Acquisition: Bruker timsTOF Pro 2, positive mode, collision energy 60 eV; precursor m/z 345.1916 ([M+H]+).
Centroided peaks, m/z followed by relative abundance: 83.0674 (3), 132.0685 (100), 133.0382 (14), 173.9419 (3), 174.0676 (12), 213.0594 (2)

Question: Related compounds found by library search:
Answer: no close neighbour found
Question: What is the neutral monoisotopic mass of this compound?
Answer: 344.1848
Question: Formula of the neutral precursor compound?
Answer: C18H24N4O3
Question: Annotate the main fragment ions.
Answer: 174.0676 C9H8N3O+; 132.0685 C8H8N2+
Question: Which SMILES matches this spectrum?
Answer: O=C(NCc1ccn2ccnc2c1)N1CCOCC2(CCOCC2)C1
